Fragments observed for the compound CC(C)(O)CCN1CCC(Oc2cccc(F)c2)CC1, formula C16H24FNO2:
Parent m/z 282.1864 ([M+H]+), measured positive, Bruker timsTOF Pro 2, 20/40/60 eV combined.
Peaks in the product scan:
+++ > 30 %: 208.1140 [C12H15FNO+],282.1868 [C16H25FNO2+]
++ 5–30 %: 95.0300 [C6H4F+],96.0817 [C6H10N+],97.0891 [C6H11N+],109.0457 [C7H6F+],125.0407 [C7H6FO+],264.1758 [C16H23FNO+]
+ ≤ 5 %: 82.0655 [C5H8N+],97.0453 [C6H6F+],98.0966 [C6H12N+],165.0720 [C10H10FO+]
Ion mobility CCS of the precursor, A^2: 169.7
